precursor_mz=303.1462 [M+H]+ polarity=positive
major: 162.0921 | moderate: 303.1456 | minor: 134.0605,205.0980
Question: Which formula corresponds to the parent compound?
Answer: C15H18N4O3
Question: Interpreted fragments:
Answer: 162.0921 C10H12NO+; 134.0605 C8H8NO+
Question: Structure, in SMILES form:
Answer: N(C(=O)Nc1nocc1C)C1CCCOC1c1ccncc1
Question: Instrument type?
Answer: Bruker timsTOF Pro 2
Question: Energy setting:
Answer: 20 eV
